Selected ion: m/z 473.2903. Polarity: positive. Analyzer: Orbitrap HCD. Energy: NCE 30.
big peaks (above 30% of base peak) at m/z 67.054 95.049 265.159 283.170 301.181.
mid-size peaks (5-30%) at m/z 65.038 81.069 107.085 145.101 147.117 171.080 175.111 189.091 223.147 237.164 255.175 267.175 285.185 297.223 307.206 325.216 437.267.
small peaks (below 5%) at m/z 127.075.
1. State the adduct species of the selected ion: [M+H]+
2. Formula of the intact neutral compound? C28H40O6
3. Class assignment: Lipids and lipid-like molecules / Steroids and steroid derivatives
4. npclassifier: Terpenoids / Steroids / Ergostane steroids
5. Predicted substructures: lactone; ketone; alcohol; epoxide; steroid-type tetracycle
6. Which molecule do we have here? Dihydrowithaferin A
7. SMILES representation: CC1=C(CO)C(=O)OC(C(C)C2CCC3C4CC5OC56C(O)CCC(=O)C6(C)C4CCC23C)C1
